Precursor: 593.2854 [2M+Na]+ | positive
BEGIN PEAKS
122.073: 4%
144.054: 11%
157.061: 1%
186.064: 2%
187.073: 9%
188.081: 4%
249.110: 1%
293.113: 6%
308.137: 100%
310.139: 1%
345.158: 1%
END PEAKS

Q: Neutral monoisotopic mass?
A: 285.1477
Q: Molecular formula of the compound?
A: C16H19N3O2
Q: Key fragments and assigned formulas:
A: 308.137 C16H19N3NaO2+; 144.054 C6H7N3Na+; 122.073 C6H8N3+
Q: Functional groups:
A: amide, benzene ring, pyrazole
Q: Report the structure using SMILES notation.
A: Cc1cccc(C)c1OCC(=O)N1CCc2[nH]ncc2C1
Q: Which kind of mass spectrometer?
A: Bruker timsTOF Pro 2
Q: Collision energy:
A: 60 eV
Q: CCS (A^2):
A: 250.3
